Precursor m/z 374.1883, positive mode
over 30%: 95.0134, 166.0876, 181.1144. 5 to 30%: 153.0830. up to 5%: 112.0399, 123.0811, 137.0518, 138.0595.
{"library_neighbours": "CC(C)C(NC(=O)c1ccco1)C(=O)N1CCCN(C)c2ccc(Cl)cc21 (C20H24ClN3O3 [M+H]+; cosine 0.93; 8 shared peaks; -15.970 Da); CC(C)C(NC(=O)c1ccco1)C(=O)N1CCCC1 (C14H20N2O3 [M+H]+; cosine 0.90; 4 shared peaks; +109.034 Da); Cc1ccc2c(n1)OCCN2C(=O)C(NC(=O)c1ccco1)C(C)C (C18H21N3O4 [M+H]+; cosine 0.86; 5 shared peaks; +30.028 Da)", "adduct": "[M+H]+", "formula": "C20H24FN3O3", "rdbe": "10", "smiles": "Fc1ccc2c(c1)N(C(=O)C(NC(=O)c1ccco1)C(C)C)CCCN2C", "instrument": "Bruker timsTOF Pro 2", "collision_energy": "40 eV", "ccs": "184.2"}
